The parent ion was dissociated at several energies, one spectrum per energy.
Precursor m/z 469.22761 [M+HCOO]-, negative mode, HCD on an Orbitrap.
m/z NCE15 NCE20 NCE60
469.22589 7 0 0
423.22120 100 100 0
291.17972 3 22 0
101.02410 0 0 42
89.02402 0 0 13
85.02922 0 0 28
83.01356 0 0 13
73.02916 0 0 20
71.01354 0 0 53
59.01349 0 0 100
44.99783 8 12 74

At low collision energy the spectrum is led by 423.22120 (C19H35O10-); at high energy, 59.01349 (C2H3O2-) takes over.
FORMULA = C19H36O10
NAME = (2R,3R,4S,5S,6R)-2-octoxy-6-[[(2S,3R,4S,5R)-3,4,5-trihydroxyoxan-2-yl]oxymethyl]oxane-3,4,5-triol
SMILES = CCCCCCCCOC1OC(COC2OCC(O)C(O)C2O)C(O)C(O)C1O
